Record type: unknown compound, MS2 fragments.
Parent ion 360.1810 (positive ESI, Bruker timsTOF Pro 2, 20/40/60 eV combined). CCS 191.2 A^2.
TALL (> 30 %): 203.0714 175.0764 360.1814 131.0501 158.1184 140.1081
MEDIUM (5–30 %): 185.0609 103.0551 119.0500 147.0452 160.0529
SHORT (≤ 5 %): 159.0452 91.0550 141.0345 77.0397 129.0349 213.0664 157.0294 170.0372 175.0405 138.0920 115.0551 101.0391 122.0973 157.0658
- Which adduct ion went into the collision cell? [M+H]+
- Proposed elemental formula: C20H25NO5
- Compound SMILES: O=C(O)CCC1CCCCN1C(=O)C1CC1c1ccc2c(c1)OCCO2
